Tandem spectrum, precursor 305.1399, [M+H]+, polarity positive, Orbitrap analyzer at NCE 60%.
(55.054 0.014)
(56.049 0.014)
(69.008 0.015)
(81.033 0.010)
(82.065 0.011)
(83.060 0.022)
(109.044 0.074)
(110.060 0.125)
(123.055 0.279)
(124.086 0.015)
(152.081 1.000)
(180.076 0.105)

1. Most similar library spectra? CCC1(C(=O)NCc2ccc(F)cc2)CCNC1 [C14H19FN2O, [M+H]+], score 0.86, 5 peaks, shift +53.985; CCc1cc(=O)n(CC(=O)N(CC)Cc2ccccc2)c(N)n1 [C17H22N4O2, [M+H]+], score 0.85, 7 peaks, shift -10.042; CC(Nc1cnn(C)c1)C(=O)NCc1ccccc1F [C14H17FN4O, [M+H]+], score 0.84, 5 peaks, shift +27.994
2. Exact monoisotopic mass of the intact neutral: 304.1336
3. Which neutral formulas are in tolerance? C10H18ClFN8 (-0.2 ppm), C12H23F3O3S (+2.0 ppm), C18H24S2 (+2.2 ppm), C15H17FN4O2 (-3.1 ppm), C8H22F2N6S2 (+3.6 ppm); 18 CHNOPSFCl formulas within 5 ppm
4. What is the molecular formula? C15H17FN4O2
5. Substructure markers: 109.044 = fluorobenzyl
6. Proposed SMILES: Cc1nc(N)n(CC(=O)NCc2ccc(F)cc2)c(=O)c1C
